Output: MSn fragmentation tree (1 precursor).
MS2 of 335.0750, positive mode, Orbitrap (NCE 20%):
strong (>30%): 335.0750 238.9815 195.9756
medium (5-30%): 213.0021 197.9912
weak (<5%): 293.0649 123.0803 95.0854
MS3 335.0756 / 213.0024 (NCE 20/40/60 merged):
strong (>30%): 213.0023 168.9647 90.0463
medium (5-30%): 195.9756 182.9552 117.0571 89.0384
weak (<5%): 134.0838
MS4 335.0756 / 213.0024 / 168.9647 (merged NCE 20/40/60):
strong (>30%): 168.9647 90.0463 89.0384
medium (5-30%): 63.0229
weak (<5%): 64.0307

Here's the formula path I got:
C16H20BrN2O+, minus C8H10O gives C8H10BrN2+, minus CH4N2 gives C7H6Br+
Question: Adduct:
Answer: [M+H]+
Question: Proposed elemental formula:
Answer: C16H19BrN2O
Question: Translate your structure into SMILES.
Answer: CC(=NNC(=O)C1C2CCCCC21)c1ccc(Br)cc1
Question: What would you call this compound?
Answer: N'-[(1E)-1-(4-bromophenyl)ethylidene]bicyclo[4.1.0]heptane-7-carbohydrazide
